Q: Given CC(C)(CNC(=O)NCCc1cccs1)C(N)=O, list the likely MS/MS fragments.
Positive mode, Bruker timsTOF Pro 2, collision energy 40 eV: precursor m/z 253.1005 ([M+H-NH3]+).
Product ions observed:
[111.027  100 <C6H7S+>; 72.081  41 <C4H10N+>; 77.039  11; 100.076  10 <C5H10NO+>; 98.061  10 <C5H8NO+>; 67.054  6 <C5H7+>; 143.082  3 <C6H11N2O2+>]
CCS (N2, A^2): 152.1
